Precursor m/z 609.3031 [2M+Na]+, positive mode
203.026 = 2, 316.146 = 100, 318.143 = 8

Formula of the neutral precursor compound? C15H23N3OS. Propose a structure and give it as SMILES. O=C(NCc1csc(C2CC2)n1)N1CCCCCCC1. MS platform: Bruker timsTOF Pro 2. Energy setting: 40 eV. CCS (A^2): 240.3.
